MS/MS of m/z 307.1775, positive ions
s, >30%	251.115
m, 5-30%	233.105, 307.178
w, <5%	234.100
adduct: [M+H]+
formula: C15H22N4O3
fragments: 251.115 C11H15N4O3+, 233.105 C11H13N4O2+
neutral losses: C4H8 (butene) to 251.115
smiles: COc1cc(C(=O)NCC2CC(=O)N(C(C)(C)C)C2)ncn1
instrument: Bruker timsTOF Pro 2
collision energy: 20 eV
ccs: 168.2
